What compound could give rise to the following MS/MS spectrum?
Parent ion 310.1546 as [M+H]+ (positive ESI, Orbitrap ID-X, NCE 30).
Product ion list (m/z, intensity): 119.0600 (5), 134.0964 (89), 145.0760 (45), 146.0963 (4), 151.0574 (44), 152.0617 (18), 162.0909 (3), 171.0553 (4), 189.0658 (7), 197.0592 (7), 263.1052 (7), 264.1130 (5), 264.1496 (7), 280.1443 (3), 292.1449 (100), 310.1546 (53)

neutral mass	309.1477
fragments	292.1449 C18H18N3O+, 145.0760 C9H9N2+, 134.0964 C9H12N+
formula	C18H19N3O2
rdbe	11
groups	amide, alcohol, benzene ring, imidazole
smiles	CCN(C(=O)Cn1c(CO)nc2ccccc21)c1ccccc1
